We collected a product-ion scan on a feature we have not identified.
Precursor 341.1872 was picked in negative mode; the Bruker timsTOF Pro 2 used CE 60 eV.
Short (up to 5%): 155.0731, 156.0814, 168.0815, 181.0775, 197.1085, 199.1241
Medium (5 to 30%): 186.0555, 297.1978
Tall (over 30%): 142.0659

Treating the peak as [M-H]- leaves a neutral of 341.1872 + 1.0073 = 342.1945 Da.
38 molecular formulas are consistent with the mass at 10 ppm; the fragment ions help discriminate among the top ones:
C20H26N2O3 +0.4 ppm, 100%
C10H24F2N8O3 +1.6 ppm, 97%
C12H30N4O5S +2.3 ppm, 99%
Coverage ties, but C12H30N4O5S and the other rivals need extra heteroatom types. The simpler C20H26N2O3 is right (+0.4 ppm; RDBE 9).
Product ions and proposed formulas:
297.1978 C19H25N2O-, loss of carbon dioxide (CO2)
186.0555 C11H8NO2-, loss of C9H17NO
168.0815 C12H10N-, loss of C8H15NO3
156.0814 C11H10N-, loss of C9H15NO3
142.0659 C10H8N-, loss of C10H17NO3
Likely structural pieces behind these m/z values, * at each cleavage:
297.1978 *c1ccc2[nH]cc(C3CCN(CC4CCCOC4)CC3)c2c1
Candidate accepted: O=C(O)c1ccc2[nH]cc(C3CCN(CC4CCCOC4)CC3)c2c1, C20H26N2O3.
